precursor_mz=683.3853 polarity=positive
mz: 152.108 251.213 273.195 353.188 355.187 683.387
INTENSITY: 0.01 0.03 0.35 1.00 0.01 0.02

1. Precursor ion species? [2M+Na]+
2. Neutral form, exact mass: 330.1977
3. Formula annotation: C16H30N2O3S
4. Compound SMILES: O=S(C)(=O)C(CC)(CC)CNC(=O)N1CC2CCCCC2C1
5. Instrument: Bruker timsTOF Pro 2
6. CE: stepped 20/40/60 eV
7. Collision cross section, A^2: 261.4
